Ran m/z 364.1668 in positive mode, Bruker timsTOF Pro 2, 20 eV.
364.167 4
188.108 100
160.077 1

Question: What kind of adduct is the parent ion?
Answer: [M+H]+
Question: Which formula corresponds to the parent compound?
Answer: C21H21N3O3
Question: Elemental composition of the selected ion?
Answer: C21H22N3O3+
Question: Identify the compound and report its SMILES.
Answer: COc1ccc(-c2noc(CN3CCC4(C3)OCc3ccccc34)n2)cc1
